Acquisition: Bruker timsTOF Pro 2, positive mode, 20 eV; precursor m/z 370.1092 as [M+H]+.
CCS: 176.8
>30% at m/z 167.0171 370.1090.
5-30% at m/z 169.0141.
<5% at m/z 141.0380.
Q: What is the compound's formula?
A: C18H18F3NO2S
Q: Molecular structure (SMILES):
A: O=C(NC(CCc1ccccc1)C(F)(F)F)c1cc2c(s1)CCOC2
Q: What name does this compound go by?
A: N-(1,1,1-trifluoro-4-phenylbutan-2-yl)-4H,6H,7H-thieno[3,2-c]pyran-2-carboxamide
